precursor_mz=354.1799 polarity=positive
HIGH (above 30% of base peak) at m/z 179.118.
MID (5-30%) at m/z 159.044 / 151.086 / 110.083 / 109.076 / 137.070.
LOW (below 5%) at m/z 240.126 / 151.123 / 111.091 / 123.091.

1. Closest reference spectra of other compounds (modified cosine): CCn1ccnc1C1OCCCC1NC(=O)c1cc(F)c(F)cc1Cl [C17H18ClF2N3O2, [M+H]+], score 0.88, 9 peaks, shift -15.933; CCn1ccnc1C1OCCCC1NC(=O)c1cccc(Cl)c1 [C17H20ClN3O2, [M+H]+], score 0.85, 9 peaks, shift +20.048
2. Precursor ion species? [M+H]+
3. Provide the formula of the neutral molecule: C20H23N3O3
4. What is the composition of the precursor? C20H24N3O3+
5. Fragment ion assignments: 179.118 C10H15N2O+; 159.044 C10H7O2+; 151.123 C9H15N2+; 151.086 C8H11N2O+; 137.070 C7H9N2O+; 111.091 C6H11N2+; 110.083 C6H10N2+; 109.076 C6H9N2+
6. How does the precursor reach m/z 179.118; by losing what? C10H9NO2
7. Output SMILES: c1(C)c(C(=O)NC2CCCOC2c2nccn2CC)oc2ccccc12
8. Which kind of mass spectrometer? Orbitrap ID-X
9. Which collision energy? NCE 45%
